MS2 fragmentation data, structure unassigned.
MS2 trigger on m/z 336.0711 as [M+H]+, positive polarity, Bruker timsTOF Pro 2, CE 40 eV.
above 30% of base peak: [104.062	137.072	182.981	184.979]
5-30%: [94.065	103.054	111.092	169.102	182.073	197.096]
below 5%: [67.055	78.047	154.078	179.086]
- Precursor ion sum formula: C15H19BrN3O+
- Annotated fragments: 182.981 C8H8Br+, 137.072 C7H9N2O+, 111.092 C6H11N2+, 104.062 C8H8+, 103.054 C8H7+, 94.065 C6H8N+, 78.047 C6H6+
- Can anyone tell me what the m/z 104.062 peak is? C8H8+
- What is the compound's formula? C15H18BrN3O
- Annotated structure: CC(NC(=O)N1CCC(C#N)CC1)c1ccc(Br)cc1
